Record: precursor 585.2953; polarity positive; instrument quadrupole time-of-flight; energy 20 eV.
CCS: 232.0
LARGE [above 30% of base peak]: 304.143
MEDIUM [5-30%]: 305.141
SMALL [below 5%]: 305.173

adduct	[2M+Na]+
neutral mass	281.1528
formula	C17H19N3O
fragments	304.143 C17H19N3NaO+
